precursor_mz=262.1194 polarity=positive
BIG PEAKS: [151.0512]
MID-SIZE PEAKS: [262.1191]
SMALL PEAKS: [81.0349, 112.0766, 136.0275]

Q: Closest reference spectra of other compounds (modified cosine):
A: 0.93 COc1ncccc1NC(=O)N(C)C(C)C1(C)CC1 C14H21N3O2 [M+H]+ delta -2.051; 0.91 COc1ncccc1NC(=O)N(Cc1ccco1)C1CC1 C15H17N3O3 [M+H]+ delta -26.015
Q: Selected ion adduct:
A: [M+H]+
Q: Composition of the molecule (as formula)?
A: C13H15N3O3
Q: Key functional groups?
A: methoxy, urea, pyridine, furan
Q: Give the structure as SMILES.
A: O(C)c1ccc(NC(=O)N(C)Cc2ccco2)cn1
Q: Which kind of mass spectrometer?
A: Bruker timsTOF Pro 2
Q: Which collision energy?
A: 20 eV
Q: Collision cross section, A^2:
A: 159.8
